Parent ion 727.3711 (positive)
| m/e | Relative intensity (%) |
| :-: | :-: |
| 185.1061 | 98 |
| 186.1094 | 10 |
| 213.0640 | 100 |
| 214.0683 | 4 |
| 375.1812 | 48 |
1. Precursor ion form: [2M+Na]+
2. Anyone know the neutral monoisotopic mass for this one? 352.1899
3. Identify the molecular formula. C20H24N4O2
4. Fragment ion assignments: 213.0640 C10H10N2NaO2+; 185.1061 C10H14N2Na+
5. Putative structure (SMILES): Cc1cccc(C2CCCN2C(=O)NCCc2cccc(C(N)=O)c2)n1
6. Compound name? N-[2-(3-carbamoylphenyl)ethyl]-2-(6-methylpyridin-2-yl)pyrrolidine-1-carboxamide
7. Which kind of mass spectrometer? Bruker timsTOF Pro 2
8. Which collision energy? 60 eV
9. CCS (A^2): 259.7
